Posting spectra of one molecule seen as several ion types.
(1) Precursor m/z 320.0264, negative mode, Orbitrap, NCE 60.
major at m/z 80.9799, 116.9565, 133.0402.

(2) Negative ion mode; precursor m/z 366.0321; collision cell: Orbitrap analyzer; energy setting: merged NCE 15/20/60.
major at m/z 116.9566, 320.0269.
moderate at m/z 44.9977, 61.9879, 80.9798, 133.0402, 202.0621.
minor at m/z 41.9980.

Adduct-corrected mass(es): 321.0337 from 320.0264 as [M-H]-; 321.0339 from 366.0321 as [M+HCOO]-.
Best-fit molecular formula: C14H12ClN3O2S. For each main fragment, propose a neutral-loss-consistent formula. from the [M-H]- precursor, 133.0402 C7H5N2O-; 116.9565 C4H2ClS-; 80.9799 C4HS-. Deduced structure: O=C(NCCn1cc(-c2ccoc2)cn1)c1ccc(Cl)s1.
